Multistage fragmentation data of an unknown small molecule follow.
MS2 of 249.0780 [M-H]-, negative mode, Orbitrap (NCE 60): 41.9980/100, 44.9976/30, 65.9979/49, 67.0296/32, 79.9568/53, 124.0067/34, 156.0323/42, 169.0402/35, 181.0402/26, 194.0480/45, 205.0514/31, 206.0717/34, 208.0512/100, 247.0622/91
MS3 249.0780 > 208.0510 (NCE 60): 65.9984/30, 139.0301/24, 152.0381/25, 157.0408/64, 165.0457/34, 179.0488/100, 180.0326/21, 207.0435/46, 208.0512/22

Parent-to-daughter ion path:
C14H9N4O- -(C2H3N)-> C12H6N3O-
State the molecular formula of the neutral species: C14H10N4O
Annotated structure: Cc1[nH]c(=O)c(C#N)cc1-c1ccc2nccn2c1
Compound: Olprinone
